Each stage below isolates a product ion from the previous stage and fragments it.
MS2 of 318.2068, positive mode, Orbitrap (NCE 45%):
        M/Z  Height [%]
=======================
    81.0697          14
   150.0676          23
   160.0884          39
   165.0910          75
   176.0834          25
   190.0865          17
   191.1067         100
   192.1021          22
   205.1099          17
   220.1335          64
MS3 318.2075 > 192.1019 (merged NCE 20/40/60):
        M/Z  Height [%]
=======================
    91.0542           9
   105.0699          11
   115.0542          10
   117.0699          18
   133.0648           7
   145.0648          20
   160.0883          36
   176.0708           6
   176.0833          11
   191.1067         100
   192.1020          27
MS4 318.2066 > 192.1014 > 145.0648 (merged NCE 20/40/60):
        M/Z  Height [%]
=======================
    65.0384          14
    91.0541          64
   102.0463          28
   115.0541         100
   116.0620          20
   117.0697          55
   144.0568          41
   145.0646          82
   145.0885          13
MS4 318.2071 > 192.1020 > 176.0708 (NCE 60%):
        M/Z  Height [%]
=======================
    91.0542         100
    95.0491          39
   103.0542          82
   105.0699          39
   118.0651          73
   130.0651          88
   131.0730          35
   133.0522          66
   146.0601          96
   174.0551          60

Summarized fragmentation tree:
C19H28NO3+ -(C8H14O)-> C11H14NO2+ -(CH5NO)-> C10H9O+
C19H28NO3+ -(C8H14O)-> C11H14NO2+ -(CH4)-> C10H10NO2+
Adduct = [M+H]+
Formula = C19H27NO3
Name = Tetrabenazine
Smiles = COc1cc2c(cc1OC)C1CC(=O)C(CC(C)C)CN1CC2
